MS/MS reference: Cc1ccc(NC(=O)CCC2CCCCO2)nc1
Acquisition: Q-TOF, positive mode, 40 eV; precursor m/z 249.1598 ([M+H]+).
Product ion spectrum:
{"m_z": [109.0765,81.0708,92.0501,95.0860,97.0653,85.0291,123.0810,79.0550], "intensity": [1.00,0.31,0.29,0.24,0.18,0.15,0.11,0.10], "annotation": ["C6H9N2+","C6H9+","C6H6N+","C7H11+","C6H9O+","C4H5O2+","C8H11O+","C6H7+"]}
CCS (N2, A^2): 157.2
